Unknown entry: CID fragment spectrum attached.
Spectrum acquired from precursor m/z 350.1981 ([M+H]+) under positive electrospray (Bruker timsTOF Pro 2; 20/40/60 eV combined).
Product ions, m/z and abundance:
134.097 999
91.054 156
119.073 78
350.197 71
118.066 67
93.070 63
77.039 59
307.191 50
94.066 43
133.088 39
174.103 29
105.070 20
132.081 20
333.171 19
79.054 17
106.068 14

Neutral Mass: 349.1903
Precursor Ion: C20H24N5O+
Fragments: 134.097 C9H12N+, 133.088 C9H11N+, 119.073 C8H9N+, 118.066 C8H8N+, 93.070 C7H9+, 91.054 C7H7+, 77.039 C6H5+
Diagnostic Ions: 91.054 = benzyl/tropylium; 77.039 = phenyl
Formula: C20H23N5O
Rdbe: 12
Groups: aniline nitrogen, urea, benzene ring, pyrazole
Smiles: Cn1cc(-c2ccccc2)c(NC(=O)NCc2cccc(N(C)C)c2)n1
